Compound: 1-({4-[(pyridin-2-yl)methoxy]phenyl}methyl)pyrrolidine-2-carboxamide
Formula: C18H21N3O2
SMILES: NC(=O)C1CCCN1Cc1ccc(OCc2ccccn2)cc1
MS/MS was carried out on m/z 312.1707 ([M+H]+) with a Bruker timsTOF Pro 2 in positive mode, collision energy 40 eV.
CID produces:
strong (above 30% of base peak): 92.0499 [C6H6N+]
medium (5-30%): 183.0675 [C12H9NO+]	198.0900 [C13H12NO+]
weak (below 5%): 65.0380 [C5H5+]	70.0664 [C4H8N+]	117.0586 [C8H7N+]	153.0706	198.0999
Collision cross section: 166.9
